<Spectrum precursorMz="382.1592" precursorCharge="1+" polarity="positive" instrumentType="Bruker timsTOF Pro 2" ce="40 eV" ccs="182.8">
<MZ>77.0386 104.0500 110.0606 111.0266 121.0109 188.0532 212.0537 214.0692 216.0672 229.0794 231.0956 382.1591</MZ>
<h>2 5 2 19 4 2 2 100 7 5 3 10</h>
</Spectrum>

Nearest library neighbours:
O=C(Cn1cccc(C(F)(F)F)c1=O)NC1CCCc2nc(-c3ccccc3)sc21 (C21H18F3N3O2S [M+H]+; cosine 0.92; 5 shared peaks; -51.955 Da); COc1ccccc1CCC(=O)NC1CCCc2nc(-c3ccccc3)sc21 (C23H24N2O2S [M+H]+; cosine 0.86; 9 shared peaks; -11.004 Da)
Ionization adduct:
[M+H]+
Candidate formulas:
C10H26ClF2N7O2S (-1.6 ppm), C21H23N3O2S (+2.2 ppm), C10H23ClF3N7O3 (+4.3 ppm); 90 CHNOPSFCl formulas within 10 ppm
Based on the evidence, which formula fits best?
C21H23N3O2S
Which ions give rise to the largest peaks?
229.0794 C13H13N2S+; 214.0692 C13H12NS+; 121.0109 C7H5S+; 104.0500 C7H6N+
Sum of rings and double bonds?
12
SMILES:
c1(CCC(=O)NC2CCCc3nc(-c4ccccc4)sc32)c(C)noc1C
